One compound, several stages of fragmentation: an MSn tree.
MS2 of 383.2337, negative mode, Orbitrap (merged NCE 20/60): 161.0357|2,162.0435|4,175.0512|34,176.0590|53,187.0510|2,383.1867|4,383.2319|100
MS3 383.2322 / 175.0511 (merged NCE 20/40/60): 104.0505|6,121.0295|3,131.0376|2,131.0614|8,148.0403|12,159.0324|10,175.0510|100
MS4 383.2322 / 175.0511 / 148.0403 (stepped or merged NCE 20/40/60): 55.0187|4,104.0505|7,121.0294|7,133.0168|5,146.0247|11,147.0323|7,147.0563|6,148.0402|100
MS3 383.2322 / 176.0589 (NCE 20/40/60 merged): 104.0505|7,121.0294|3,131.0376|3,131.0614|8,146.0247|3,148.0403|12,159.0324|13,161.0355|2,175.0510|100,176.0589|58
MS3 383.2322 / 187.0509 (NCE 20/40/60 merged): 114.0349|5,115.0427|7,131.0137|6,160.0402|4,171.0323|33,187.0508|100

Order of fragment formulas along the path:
C23H31N2O3-, minus C14H24O gives C9H7N2O2-, minus CHN gives C8H6NO2-
C23H31N2O3-, minus C14H23O gives C9H8N2O2-
C23H31N2O3-, minus C13H24O gives C10H7N2O2-
{"adduct": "[M-H]-", "formula": "C23H32N2O3", "class": "Organoheterocyclic compounds > Isoindoles and derivatives > Isoindoles", "smiles": "Oc1cc2c(c3c1CC1(O3)C(C)CCC3C(C)(C)C(O)CCC31C)C(N)=NC2"}
